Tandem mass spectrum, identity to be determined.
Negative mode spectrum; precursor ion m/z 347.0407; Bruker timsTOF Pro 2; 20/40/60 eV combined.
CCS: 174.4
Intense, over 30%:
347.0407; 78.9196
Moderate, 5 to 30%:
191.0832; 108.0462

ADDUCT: [M-H]-
FORMULA: C16H17BrN2O2
SMILES: c1ccc(Br)c(C(C)(C)NC(=O)c2c[nH]c(C)cc2=O)c1
